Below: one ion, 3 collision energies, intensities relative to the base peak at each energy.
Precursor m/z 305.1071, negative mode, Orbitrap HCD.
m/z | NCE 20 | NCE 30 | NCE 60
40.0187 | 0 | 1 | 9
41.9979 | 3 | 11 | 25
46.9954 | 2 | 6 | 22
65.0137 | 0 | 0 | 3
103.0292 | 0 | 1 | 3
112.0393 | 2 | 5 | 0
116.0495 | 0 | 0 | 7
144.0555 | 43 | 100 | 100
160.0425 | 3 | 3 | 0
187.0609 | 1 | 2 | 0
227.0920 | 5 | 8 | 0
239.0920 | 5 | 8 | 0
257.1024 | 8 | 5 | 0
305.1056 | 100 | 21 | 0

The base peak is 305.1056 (C14H17N4O2S-) when the collision energy is low and 144.0555 (C8H6N3-) when it is high.
Question: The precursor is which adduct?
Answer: [M-H]-
Question: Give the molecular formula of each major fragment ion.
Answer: 144.0555 C8H6N3-, 46.9954 CH3S-, 41.9979 CNO-
Question: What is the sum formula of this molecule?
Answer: C14H18N4O2S
Question: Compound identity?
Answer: N-)1-hydroxy-4-(methylsulfanyl)butan-2-yl(-3-(pyridin-2-yl)-1H-pyrazole-5-carboxamide
Question: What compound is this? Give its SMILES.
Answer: CSCCC(CO)NC(=O)c1cc(-c2ccccn2)n[nH]1
